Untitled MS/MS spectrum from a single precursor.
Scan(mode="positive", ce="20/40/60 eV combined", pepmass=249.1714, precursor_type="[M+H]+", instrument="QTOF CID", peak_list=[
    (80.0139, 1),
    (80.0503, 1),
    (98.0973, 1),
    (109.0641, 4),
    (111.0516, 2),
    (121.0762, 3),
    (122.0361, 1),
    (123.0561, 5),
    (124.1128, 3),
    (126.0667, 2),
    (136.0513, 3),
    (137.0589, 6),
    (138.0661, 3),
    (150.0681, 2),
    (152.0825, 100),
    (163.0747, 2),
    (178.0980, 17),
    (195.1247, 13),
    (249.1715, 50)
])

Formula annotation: C13H20N4O
Please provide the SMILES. COc1ccc(N2CCN(CC3CC3)CC2)nn1
